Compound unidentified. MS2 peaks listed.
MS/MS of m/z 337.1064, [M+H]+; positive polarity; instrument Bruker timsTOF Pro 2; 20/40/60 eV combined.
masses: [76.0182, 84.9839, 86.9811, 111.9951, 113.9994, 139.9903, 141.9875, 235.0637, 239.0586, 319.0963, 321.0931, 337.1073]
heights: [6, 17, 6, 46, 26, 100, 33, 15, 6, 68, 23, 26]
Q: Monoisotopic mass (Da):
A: 336.0989
Q: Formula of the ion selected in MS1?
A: C15H18ClN4O3+
Q: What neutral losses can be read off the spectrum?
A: H2O (water) to 319.0963
Q: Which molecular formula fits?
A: C15H17ClN4O3
Q: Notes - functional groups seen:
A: amide, alcohol, pyridine, piperidine, aryl chloride
Q: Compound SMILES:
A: Cc1noc(CC2(O)CCCN(C(=O)c3ccncc3Cl)C2)n1
Q: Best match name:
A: 1-(3-chloropyridine-4-carbonyl)-3-[(3-methyl-1,2,4-oxadiazol-5-yl)methyl]piperidin-3-ol
